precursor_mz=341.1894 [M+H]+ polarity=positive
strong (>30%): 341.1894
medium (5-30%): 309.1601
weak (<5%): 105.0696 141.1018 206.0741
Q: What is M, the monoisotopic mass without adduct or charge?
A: 340.1821
Q: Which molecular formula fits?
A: C17H28N2O3S
Q: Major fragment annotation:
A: 141.1018 C7H13N2O+
Q: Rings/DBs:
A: 5
Q: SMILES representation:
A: Cc1cc(C)c(C)c(S(=O)(=O)NCCCN2CCOCC2)c1C
Q: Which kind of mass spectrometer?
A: Orbitrap ID-X
Q: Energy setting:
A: NCE 20
